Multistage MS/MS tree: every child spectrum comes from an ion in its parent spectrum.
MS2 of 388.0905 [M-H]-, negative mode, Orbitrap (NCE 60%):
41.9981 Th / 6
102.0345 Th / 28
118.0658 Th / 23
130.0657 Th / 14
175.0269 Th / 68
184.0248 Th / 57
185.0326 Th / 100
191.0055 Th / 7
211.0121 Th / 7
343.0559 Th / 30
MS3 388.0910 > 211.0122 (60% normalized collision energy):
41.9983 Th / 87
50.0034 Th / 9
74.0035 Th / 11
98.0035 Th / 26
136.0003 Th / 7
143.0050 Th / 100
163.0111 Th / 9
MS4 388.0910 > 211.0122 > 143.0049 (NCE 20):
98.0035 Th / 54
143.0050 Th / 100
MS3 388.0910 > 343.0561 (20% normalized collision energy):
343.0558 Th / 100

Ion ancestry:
C19H13F3N3O3- -(C10H11NO2)-> C9H2F3N2O-
- Candidate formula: C19H14F3N3O3
- SMILES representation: CN1C(=O)N(c2ccc(C#N)c(C(F)(F)F)c2)C(=O)C1(CO)c1ccccc1
